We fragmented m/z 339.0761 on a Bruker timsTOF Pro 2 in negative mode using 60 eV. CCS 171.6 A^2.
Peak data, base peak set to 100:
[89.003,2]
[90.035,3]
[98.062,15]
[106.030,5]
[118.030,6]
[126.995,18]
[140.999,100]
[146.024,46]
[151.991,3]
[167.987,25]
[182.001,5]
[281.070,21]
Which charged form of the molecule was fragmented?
[M-H]-
Assigned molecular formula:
C15H17ClN2O5
Functional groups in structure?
carboxylic acid, amide, lactam, benzene ring, aryl chloride
Structure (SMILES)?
C(C(=O)Nc1ccc(OCC(=O)O)c(Cl)c1)N1CCCCC1=O
